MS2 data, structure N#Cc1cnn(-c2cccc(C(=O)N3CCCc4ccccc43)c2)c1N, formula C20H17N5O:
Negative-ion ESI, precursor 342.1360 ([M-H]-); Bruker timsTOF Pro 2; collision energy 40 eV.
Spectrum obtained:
mz,intensity
90.010,100
107.036,29
182.060,17
276.115,13
91.018,11
342.136,9
116.038,7
64.006,7
314.142,3
Ion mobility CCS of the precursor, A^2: 183.1
